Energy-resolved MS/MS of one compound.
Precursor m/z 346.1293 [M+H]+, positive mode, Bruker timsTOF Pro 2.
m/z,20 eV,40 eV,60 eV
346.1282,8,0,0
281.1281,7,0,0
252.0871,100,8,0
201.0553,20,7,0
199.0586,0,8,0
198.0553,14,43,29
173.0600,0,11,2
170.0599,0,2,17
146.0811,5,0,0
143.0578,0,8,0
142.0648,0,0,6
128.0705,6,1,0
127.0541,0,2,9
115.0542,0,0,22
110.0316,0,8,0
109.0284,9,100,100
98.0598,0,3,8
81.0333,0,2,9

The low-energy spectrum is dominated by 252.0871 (C12H14NO5+), the high-energy spectrum by 109.0284 (C6H5O2+).
1. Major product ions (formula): 252.0871 C12H14NO5+; 201.0553 C12H9O3+; 198.0553 C12H8NO2+; 173.0600 C11H9O2+; 170.0599 C11H8NO+; 109.0284 C6H5O2+
2. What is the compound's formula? C18H19NO6
3. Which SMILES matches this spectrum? O=C(O)CC1CN(C(=O)c2occc2COc2ccccc2)CCO1
4. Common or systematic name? 2-{4-[3-(phenoxymethyl)furan-2-carbonyl]morpholin-2-yl}acetic acid
